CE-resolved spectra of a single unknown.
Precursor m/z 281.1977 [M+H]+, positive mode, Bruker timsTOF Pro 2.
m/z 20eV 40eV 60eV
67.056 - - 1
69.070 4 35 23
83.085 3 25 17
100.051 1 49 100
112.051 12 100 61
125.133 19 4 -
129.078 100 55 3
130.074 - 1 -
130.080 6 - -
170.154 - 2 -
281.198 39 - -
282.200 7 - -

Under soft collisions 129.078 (C4H9N4O+) leads; under hard collisions 100.051 (C3H6N3O+) leads.
formula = C14H24N4O2
smiles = CC1CC(C(=O)NCc2n[nH]c(=O)n2C)CC(C)(C)C1
